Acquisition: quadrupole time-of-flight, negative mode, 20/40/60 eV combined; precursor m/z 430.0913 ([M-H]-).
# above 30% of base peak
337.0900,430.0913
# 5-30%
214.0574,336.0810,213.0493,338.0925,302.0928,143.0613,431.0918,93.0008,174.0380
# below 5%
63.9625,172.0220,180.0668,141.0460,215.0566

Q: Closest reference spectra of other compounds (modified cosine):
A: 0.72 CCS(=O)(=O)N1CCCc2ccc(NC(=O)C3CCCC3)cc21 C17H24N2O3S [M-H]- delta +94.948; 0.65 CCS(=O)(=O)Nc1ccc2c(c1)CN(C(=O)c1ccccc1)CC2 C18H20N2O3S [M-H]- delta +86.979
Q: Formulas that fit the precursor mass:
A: C14H23F2N3O6S2 (-2.5 ppm), C20H21N3O4S2 (+2.8 ppm), C13H15F6N7OS (+5.3 ppm), C15H17Cl2F2N9 (+7.8 ppm), C14H15F6N5O4 (-9.9 ppm); 247 CHNOPSFCl formulas within 10 ppm
Q: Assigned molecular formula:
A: C20H21N3O4S2
Q: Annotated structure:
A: CCS(=O)(=O)N1CCc2cc(-c3csc(CC(=O)NCc4ccco4)n3)ccc21
